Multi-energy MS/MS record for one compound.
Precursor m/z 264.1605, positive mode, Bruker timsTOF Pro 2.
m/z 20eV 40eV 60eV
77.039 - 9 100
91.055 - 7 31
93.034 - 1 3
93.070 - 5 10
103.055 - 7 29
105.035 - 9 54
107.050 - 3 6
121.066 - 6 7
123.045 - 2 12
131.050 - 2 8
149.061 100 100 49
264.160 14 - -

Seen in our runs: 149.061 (C9H9O2+) tops the low-energy scan, 77.039 (C6H5+) tops the high-energy scan.
Question: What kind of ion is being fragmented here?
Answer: [M+H]+
Question: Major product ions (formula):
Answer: 149.061 C9H9O2+, 123.045 C7H7O2+, 105.035 C7H5O+, 103.055 C8H7+, 91.055 C7H7+, 77.039 C6H5+
Question: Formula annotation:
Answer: C15H21NO3
Question: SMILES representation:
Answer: OC1CCC(NCc2cccc3c2OCCO3)CC1
